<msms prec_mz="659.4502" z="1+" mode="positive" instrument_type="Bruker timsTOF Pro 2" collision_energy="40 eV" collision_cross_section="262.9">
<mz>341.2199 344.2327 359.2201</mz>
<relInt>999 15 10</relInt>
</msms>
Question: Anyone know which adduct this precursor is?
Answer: [2M+Na]+
Question: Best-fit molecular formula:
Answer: C19H30N2O2
Question: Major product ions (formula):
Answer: 341.2199 C19H30N2NaO2+
